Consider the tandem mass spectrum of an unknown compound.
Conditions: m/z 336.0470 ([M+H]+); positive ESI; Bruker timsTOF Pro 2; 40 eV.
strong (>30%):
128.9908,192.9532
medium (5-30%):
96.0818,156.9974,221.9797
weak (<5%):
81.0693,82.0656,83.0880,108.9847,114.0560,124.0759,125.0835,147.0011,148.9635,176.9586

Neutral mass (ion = [M+H]+): 336.0470 - 1.0073 = 335.0397 Da.
formula_candidates=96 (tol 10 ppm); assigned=C13H15ClFNO4S; error=+0.9 ppm; rdbe=6
How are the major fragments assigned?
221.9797 C7H6ClFNO2S+, loss of C6H10O2
192.9532 C6H3ClFO2S+, loss of C7H13NO2
128.9908 C6H3ClF+, loss of C7H13NO4S
114.0560 C5H8NO2+, loss of C8H8ClFO2S
96.0818 C6H10N+, loss of C7H6ClFO4S
Explained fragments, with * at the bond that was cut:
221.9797 *CN(*)S(=O)(=O)c1cc(F)cc(Cl)c1
192.9532 *S(=O)(=O)c1cc(F)cc(Cl)c1
128.9908 *c1cc(F)cc(Cl)c1
114.0560 *C1C(C(=O)O)CCN1*
Taken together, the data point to 1-(3-chloro-5-fluorobenzenesulfonyl)-2-ethylpyrrolidine-3-carboxylic acid (C13H15ClFNO4S; CCC1C(C(=O)O)CCN1S(=O)(=O)c1cc(F)cc(Cl)c1).
The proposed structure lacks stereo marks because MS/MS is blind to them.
